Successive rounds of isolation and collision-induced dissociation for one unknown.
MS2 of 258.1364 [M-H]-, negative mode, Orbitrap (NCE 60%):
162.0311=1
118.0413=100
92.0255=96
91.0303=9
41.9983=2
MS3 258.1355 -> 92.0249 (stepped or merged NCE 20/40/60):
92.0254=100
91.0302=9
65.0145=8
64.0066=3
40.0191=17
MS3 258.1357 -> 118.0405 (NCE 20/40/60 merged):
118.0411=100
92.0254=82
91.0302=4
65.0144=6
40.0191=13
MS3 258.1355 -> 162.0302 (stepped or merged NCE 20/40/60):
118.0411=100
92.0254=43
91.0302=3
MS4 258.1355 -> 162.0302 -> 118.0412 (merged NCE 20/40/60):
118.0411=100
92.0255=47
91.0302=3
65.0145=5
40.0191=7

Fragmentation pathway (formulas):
C13H16N5O- -(C7H12N2O)-> C6H4N3-
1. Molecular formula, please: C13H17N5O
2. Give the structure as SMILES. CC1NCCCC1NC(=O)c1cnc2nccn2c1
